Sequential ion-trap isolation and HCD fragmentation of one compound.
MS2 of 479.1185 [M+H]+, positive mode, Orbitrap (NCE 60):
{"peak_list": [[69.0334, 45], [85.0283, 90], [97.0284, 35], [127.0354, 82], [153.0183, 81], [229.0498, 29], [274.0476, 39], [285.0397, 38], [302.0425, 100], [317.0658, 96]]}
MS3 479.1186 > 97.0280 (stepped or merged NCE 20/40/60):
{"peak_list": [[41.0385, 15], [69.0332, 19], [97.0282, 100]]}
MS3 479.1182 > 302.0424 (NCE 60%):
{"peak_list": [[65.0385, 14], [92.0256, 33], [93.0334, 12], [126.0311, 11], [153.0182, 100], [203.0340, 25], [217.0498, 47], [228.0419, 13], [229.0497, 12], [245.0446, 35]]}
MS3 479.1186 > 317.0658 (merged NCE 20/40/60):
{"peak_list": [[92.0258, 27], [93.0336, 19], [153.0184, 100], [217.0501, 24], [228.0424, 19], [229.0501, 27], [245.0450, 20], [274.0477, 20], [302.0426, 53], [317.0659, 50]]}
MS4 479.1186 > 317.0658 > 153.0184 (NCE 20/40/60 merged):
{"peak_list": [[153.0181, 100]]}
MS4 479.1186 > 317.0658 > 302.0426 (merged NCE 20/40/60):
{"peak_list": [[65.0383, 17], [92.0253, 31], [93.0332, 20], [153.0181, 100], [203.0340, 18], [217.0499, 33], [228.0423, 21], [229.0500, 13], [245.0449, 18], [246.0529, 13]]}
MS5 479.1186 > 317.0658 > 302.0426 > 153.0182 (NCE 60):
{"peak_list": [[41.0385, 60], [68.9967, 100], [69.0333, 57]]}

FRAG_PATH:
C22H23O12+ -(C17H18O10)-> C5H5O2+
C22H23O12+ -(C7H13O5)-> C15H10O7+
C22H23O12+ -(C6H10O5)-> C16H13O7+ -(CH3)-> C15H10O7+
Formula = C22H22O12
Smiles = COc1cc(-c2oc3cc(O)cc(O)c3c(=O)c2OC2OC(CO)C(O)C(O)C2O)ccc1O
Name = isorhamnetin-3-O-glucoside
Reported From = Ginkgo biloba, Brassica rapa, among others
